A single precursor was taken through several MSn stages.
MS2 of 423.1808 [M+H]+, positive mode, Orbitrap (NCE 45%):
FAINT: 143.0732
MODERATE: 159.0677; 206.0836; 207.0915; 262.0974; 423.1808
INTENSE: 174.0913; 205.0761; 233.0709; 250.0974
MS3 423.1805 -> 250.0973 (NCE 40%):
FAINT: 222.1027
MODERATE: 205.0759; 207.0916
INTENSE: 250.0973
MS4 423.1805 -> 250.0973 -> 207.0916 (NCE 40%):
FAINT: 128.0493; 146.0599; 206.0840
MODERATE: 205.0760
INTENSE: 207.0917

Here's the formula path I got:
C26H23N4O2+ -(C11H11NO)-> C15H12N3O+ -(CHNO)-> C14H11N2+
Question: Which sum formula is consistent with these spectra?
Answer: C26H22N4O2
Question: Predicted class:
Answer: Organoheterocyclic compounds > Quinolines and derivatives
Question: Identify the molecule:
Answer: N-[2-(5-METHOXY-1H-INDOL-3-YL)ETHYL]-2-(PYRIDIN-2-YL)QUINOLINE-4-CARBOXAMIDE
Question: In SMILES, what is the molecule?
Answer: COc1ccc2[nH]cc(CCNC(=O)c3cc(-c4ccccn4)nc4ccccc34)c2c1
